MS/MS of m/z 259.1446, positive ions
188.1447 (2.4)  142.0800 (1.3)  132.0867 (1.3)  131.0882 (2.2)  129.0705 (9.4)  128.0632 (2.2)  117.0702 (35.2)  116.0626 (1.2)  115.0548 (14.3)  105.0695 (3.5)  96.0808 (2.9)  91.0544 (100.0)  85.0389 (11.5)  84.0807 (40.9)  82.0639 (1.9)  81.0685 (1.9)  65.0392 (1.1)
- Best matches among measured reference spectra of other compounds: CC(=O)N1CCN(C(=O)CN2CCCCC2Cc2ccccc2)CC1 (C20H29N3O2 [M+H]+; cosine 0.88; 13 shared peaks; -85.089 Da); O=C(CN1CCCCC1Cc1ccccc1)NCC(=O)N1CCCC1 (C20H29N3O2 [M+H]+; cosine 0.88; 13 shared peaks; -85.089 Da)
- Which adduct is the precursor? [M+H-NH3]+
- Formulas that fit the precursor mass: C15H21N3O2 (+1.8 ppm), C13H26NO3P (-4.2 ppm), C14H26ClNO2 (-4.8 ppm), C8H18FN9O (+7.4 ppm); 8 CHNOPSFCl formulas within 10 ppm
- Assigned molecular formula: C15H21N3O2
- Assign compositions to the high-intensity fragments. 117.0702 C9H9+, 115.0548 C9H7+, 91.0544 C7H7+, 85.0389 C3H5N2O+, 84.0807 C5H10N+
- Structure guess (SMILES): NC(=O)NC(=O)CN1CCCC1CCc1ccccc1
- Instrument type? Bruker timsTOF Pro 2
- CE: 40 eV
- CCS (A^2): 153.9
